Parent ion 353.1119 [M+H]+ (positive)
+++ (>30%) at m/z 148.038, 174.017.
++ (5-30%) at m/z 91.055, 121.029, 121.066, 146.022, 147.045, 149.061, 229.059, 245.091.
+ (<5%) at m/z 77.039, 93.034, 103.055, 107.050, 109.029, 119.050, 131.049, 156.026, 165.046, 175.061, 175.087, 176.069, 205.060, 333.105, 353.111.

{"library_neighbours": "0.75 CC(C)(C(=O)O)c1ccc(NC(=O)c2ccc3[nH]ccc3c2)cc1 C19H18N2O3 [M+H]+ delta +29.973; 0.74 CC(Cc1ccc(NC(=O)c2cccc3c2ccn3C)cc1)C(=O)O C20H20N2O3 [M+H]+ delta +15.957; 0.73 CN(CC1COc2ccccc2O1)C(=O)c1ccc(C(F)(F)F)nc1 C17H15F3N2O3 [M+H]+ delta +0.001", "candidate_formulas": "C17H15F3N2O3 (+3.3 ppm), C15H12N8O3 (+3.9 ppm), C23H13FN2O (+9.7 ppm); 106 CHNOPSFCl formulas within 10 ppm", "formula": "C17H15F3N2O3", "fragments": "174.017 C7H3F3NO+, 148.038 C6H5F3N+, 146.022 C6H3F3N+", "smiles": "C(C1COc2ccccc2O1)N(C)C(=O)c1ccncc1C(F)(F)F", "instrument": "Bruker timsTOF Pro 2", "collision_energy": "40 eV", "ccs": "170.5"}
